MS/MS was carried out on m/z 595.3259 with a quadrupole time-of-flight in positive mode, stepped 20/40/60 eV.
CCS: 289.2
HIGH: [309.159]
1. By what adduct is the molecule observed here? [2M+Na]+
2. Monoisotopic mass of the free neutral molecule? 286.1681
3. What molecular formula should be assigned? C17H22N2O2
4. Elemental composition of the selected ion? C34H44N4NaO4+
